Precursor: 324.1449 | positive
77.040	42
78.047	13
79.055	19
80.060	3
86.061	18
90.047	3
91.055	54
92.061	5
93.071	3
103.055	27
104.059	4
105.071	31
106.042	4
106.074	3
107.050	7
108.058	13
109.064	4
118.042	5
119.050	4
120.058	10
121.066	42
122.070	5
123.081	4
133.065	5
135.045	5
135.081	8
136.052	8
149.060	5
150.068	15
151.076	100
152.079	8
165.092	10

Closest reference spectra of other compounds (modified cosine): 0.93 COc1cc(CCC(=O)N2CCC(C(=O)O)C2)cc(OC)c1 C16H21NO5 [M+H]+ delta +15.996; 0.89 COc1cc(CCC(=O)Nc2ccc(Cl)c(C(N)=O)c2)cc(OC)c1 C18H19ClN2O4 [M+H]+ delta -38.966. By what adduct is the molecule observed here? [M+H]+. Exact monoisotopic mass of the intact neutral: 323.1369. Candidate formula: C16H21NO6. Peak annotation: 151.076 C9H11O2+; 121.066 C8H9O+; 105.071 C8H9+; 103.055 C8H7+; 91.055 C7H7+; 86.061 C4H8NO+; 79.055 C6H7+; 77.040 C6H5+. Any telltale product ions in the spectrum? 91.055 = benzyl/tropylium, 77.040 = phenyl. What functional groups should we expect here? carboxylic acid; amide; methoxy; benzene ring; morpholine. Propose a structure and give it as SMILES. COc1cc(CCC(=O)N2CCOC(C(=O)O)C2)cc(OC)c1. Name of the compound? 4-[3-(3,5-dimethoxyphenyl)propanoyl]morpholine-2-carboxylic acid. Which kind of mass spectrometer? Bruker timsTOF Pro 2. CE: 60 eV. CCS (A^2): 175.0.
